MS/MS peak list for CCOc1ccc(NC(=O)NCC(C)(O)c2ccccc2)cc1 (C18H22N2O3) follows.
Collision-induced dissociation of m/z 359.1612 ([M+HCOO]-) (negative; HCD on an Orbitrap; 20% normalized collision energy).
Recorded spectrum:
41.9980 (92), 44.9977 (303), 176.0707 (999), 313.1549 (295)
